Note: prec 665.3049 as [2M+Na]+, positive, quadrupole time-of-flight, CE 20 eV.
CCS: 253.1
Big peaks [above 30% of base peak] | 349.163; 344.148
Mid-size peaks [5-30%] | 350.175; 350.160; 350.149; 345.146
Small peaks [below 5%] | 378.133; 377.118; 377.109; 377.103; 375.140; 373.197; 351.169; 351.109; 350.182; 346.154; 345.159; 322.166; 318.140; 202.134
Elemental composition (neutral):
C17H23NO5
Substructures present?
carboxylic acid; amide; alcohol; benzene ring; piperidine
Best-matching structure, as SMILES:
CC(C)Oc1ccccc1CC(=O)N1CCC(O)(C(=O)O)CC1
